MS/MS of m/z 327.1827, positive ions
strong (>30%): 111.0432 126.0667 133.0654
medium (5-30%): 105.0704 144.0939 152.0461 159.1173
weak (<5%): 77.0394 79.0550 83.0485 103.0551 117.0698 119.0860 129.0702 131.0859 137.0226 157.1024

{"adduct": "[M+H]+", "formula": "C18H22N4O2", "fragments": "159.1173 C12H15+, 152.0461 C6H6N3O2+, 144.0939 C11H12+, 131.0859 C10H11+, 126.0667 C5H8N3O+, 105.0704 C8H9+, 83.0485 C5H7O+", "smiles": "n1cncc(OC)c1NC(=O)N1CCCC1c1cccc(C)c1C", "instrument": "Bruker timsTOF Pro 2", "collision_energy": "40 eV", "ccs": "177.9"}
